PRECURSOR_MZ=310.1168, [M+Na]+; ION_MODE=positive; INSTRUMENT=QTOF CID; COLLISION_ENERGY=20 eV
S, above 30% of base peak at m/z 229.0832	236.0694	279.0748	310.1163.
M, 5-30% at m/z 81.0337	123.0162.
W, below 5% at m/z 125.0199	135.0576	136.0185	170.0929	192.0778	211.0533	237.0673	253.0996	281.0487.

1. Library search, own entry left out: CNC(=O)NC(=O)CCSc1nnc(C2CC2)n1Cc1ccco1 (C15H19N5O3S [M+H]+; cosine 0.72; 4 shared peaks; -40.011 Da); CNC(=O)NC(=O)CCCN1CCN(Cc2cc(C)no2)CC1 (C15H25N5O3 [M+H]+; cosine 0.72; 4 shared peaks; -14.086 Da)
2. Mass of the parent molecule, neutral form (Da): 287.1270
3. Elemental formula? C15H17N3O3
4. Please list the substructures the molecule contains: amide; imide; aniline nitrogen; urea; benzene ring; furan
5. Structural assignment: N(C(=O)CN(Cc1ccco1)c1ccccc1)C(=O)NC
6. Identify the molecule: 1-(2-{[(furan-2-yl)methyl](phenyl)amino}acetyl)-3-methylurea
